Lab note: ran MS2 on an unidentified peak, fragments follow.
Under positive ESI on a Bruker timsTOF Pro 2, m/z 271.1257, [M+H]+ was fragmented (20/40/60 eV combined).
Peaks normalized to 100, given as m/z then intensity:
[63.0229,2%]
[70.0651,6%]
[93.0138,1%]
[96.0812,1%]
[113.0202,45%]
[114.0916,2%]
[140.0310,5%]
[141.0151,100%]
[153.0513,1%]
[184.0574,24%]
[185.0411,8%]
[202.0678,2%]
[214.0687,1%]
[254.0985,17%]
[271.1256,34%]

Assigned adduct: [M+H]+. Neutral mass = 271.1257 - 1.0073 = 270.1184 Da.
Accurate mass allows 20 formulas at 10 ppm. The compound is C13H16F2N2O2 (+1.6 ppm, 6 rings plus double bonds).
Diagnostic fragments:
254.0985 C13H14F2NO2+, loss of ammonia (H3N)
185.0411 C9H7F2O2+, loss of C4H10N2
184.0574 C9H8F2NO+, loss of morpholine (C4H9NO)
141.0151 C7H3F2O+, loss of C6H14N2O
140.0310 C7H4F2N+, loss of C6H13NO2
113.0202 C6H3F2+, loss of C7H14N2O2
70.0651 C4H8N+, loss of C9H9F2NO2
Fragment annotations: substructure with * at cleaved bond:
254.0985 *C(C)C1CN(C(=O)c2cccc(F)c2F)CCO1
141.0151 *C(=O)c1cccc(F)c1F
113.0202 *c1cccc(F)c1F
70.0651 *CC(*)C(C)N
Structure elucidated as CC(N)C1CN(C(=O)c2cccc(F)c2F)CCO1; its formula is C13H16F2N2O2.
